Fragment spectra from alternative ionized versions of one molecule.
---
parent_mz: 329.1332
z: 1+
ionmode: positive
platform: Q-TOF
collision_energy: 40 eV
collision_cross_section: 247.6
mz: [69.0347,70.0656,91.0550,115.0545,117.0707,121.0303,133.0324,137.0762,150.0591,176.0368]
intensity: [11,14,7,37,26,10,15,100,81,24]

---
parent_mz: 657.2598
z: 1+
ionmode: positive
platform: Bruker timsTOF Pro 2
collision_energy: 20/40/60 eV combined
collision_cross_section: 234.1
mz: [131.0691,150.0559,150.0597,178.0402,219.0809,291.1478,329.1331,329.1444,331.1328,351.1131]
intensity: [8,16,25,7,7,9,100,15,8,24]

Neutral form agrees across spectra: 328.1259 from 329.1332 as [M+H]+, 328.1263 from 657.2598 as [2M+H]+.
Question: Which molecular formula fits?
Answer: C15H21FN2O3S
Question: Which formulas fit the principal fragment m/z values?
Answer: from the [M+H]+ precursor, 176.0368 C6H10NO3S+; 150.0591 C5H12NO2S+; 137.0762 C9H10F+; 133.0324 C5H9O2S+; 115.0545 C9H7+
Question: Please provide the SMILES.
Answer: Cc1ccc(C(C)NC(=O)N2CCC(S(C)(=O)=O)C2)cc1F
